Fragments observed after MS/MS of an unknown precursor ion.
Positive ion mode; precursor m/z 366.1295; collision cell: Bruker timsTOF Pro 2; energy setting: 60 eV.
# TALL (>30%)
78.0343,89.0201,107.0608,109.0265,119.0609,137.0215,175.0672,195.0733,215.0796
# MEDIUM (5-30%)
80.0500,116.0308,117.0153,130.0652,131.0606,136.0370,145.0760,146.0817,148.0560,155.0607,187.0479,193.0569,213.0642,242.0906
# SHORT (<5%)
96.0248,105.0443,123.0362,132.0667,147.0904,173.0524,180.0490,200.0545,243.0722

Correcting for [M+H]+, the parent compound comes out at 366.1295 - 1.0073 = 365.1222 Da.
Of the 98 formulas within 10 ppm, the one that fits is C15H14F3N7O (+2.8 ppm, RDBE 11).
With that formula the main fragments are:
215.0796 C10H10F3N2+, loss of C5H5N5O
195.0733 C10H9F2N2+, loss of C5H6FN5O
119.0609 C7H7N2+, loss of C8H8F3N5O
109.0265 C4H4F3+, loss of C11H11N7O
107.0608 C6H7N2+, loss of C9H8F3N5O
89.0201 C4H3F2+, loss of C11H12FN7O
78.0343 C5H4N+, loss of C10H11F3N6O
Substructure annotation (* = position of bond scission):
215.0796 *C1(C(F)(F)F)CCN(c2ccccn2)C1
78.0343 *c1ccccn1
Hit: 2-{3-[3-(1-methyl-1H-1,2,3-triazol-4-yl)-1,2,4-oxadiazol-5-yl]-3-(trifluoromethyl)pyrrolidin-1-yl}pyridine, C15H14F3N7O, Cn1cc(-c2noc(C3(C(F)(F)F)CCN(c4ccccn4)C3)n2)nn1
Mirror-image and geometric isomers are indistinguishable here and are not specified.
